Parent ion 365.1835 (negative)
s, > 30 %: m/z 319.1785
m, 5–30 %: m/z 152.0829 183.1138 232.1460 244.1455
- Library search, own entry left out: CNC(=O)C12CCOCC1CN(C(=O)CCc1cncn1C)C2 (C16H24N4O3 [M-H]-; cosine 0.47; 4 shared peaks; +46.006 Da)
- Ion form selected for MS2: [M+HCOO]-
- Neutral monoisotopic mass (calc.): 320.1848
- Neutral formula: C16H24N4O3
- Precursor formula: C17H25N4O5-
- How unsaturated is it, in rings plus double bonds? 7
- Assigned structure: CNC(=O)C12CCOCC1CN(C(=O)CCc1ccnn1C)C2
- Which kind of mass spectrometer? Bruker timsTOF Pro 2
- CE: 20/40/60 eV combined
- Collision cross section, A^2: 186.0
